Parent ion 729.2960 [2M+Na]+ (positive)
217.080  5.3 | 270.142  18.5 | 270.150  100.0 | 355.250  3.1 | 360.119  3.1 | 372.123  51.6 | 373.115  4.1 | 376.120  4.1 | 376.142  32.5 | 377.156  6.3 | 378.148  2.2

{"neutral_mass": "353.1540", "formula": "C20H20FN3O2", "instrument": "Bruker timsTOF Pro 2", "collision_energy": "60 eV", "ccs": "265.7"}
